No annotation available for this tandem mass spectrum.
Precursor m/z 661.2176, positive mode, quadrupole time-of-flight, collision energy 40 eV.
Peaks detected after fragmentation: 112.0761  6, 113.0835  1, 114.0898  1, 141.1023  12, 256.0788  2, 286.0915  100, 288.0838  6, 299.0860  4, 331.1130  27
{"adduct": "[2M+H]+", "formula": "C14H19FN2O4S", "smiles": "COCC1(C(N)=O)CCCN1S(=O)(=O)c1ccc(C)cc1F", "name": "1-(2-fluoro-4-methylbenzenesulfonyl)-2-(methoxymethyl)pyrrolidine-2-carboxamide"}
